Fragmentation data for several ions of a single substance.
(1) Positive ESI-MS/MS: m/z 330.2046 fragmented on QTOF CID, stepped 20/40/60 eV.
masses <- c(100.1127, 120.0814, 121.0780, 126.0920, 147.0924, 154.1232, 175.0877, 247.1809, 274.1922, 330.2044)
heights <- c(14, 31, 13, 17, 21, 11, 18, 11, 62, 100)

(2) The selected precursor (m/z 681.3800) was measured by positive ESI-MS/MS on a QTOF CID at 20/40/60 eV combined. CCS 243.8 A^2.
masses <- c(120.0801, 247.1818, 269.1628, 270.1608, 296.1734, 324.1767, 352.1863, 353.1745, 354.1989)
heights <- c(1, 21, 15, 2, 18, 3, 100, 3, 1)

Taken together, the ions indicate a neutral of 329.1973 from 330.2046 as [M+H]+; 329.1954 from 681.3800 as [2M+Na]+.
formula: C16H23N7O
fragments: from the [M+H]+ precursor, 147.0924 C9H11N2+, 126.0920 C7H12NO+, 121.0780 C7H9N2+, 120.0814 C8H10N+, 100.1127 C6H14N+
smiles: O=C(C1CCCN(c2ccc3nnnn3n2)C1)N1CCCCCC1
